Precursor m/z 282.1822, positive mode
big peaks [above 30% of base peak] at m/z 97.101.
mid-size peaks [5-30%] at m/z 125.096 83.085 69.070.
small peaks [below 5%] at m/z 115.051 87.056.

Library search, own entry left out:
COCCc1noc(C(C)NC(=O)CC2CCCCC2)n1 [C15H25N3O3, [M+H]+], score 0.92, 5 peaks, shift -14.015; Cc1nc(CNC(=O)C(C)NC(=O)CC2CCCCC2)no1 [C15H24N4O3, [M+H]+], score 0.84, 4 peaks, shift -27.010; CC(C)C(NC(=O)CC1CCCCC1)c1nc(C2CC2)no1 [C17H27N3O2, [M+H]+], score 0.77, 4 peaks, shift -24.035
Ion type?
[M+H]+
Neutral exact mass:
281.1739
Assigned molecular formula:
C14H23N3O3
Annotation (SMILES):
COCc1noc(C(C)NC(=O)CC2CCCCC2)n1
Instrument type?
Bruker timsTOF Pro 2
Which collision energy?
40 eV
Collision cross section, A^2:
168.9
